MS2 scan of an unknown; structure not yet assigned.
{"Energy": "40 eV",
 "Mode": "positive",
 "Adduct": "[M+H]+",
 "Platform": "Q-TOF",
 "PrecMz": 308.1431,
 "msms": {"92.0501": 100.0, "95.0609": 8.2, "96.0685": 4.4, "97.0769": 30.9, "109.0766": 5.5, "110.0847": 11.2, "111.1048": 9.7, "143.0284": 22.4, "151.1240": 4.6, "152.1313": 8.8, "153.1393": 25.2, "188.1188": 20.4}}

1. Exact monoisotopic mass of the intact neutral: 307.1354
2. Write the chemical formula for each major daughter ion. 153.1393 C9H17N2+; 143.0284 C5H7N2OS+; 110.0847 C6H10N2+; 97.0769 C5H9N2+; 92.0501 C6H6N+
3. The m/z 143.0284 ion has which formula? C5H7N2OS+
4. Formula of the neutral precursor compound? C15H21N3O2S
5. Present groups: pyridine; imidazole
6. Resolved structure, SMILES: Cc1nc(S(=O)(=O)Cc2ccccn2)n(CC(C)C)c1C
7. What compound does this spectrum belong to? 2-({[4,5-dimethyl-1-(2-methylpropyl)-1H-imidazol-2-yl]sulfonyl}methyl)pyridine
